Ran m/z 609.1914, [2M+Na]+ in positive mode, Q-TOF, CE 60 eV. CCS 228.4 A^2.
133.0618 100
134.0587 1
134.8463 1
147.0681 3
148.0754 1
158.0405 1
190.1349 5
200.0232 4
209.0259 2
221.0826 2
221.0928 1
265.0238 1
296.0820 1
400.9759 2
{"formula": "C11H17F2N3O2S", "smiles": "CN(c1ccn(C)n1)S(=O)(=O)CC1C(C)(C)C1(F)F"}
